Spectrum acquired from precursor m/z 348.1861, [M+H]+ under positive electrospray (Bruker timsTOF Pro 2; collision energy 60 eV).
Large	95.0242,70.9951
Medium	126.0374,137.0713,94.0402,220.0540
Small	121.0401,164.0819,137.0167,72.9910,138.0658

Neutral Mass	347.1780
Precursor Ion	C17H26N5OS+
Fragments	220.0540 C10H10N3OS+; 137.0713 C7H9N2O+; 126.0374 C6H8NS+; 95.0242 C4H3N2O+; 94.0402 C4H4N3+
Formula	C17H25N5OS
Rdbe	8
Groups	amide, tertiary amine, piperazine, pyrazole, thiazole
Smiles	CCc1nc(CN2CCN(C(=O)c3ccn(C(C)C)n3)CC2)cs1
